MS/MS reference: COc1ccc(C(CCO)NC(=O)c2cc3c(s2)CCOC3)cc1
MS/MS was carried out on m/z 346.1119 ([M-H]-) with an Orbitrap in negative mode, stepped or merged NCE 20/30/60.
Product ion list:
346.1111 : 100 = C18H20NO4S-; 109.0112 : 64 = C6H5S-; 41.9981 : 40 = CNO-; 139.0217 : 29 = C7H7OS-; 44.0137 : 27 = CH2NO-
206.0815 : 16 = C11H12NO3-; 43.0185 : 10 = C2H3O-; 41.0028 : 8 = C2HO-
